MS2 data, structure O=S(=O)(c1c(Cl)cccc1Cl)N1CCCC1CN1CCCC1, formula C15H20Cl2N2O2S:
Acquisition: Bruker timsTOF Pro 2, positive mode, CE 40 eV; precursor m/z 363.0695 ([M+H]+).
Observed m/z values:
mz  Intensity  annotation
363.071  266  C15H21Cl2N2O2S+
291.997  339  C11H12Cl2NO2S+
237.950  274  C7H6Cl2NO2S+
208.923  1000  C6H3Cl2O2S+
172.968  112
160.956  316
144.961  193  C6H3Cl2+
136.113  63  C9H14N+
110.098  174  C7H12N+
84.082  708  C5H10N+
Ion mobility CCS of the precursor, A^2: 172.0
